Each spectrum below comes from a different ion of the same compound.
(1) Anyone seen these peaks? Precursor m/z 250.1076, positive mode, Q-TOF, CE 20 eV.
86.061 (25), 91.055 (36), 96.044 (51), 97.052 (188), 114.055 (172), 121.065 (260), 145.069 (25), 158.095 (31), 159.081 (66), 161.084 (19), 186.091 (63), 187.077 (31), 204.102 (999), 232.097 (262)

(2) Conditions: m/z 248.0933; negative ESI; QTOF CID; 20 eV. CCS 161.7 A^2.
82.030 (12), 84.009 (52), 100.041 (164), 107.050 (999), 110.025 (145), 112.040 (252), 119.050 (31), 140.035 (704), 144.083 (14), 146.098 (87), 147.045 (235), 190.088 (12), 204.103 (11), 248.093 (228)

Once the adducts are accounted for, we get 249.1003 from 250.1076 as [M+H]+; 249.1006 from 248.0933 as [M-H]-.
Which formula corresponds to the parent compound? C13H15NO4
Major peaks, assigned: from the [M+H]+ precursor, 232.097 C13H14NO3+, 204.102 C12H14NO2+, 121.065 C8H9O+, 114.055 C5H8NO2+, 97.052 C5H7NO+
Structure, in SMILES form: Cc1ccccc1OCC(=O)NC1(C(=O)O)CC1
Identity: 1-[2-(2-methylphenoxy)acetamido]cyclopropane-1-carboxylic acid
